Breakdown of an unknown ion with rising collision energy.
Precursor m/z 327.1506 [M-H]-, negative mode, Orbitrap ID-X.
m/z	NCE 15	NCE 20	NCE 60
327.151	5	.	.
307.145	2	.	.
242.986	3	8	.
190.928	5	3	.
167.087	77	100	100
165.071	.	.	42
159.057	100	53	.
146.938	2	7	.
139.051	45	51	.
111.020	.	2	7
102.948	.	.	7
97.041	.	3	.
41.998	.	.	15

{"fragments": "167.087 C13H11-; 165.071 C13H9-; 139.051 C6H7N2O2-; 41.998 CNO-", "formula": "C19H21FN2O2", "smiles": "CC(NC(=O)C(c1ccccc1)c1ccccc1)C(=O)NCCF"}
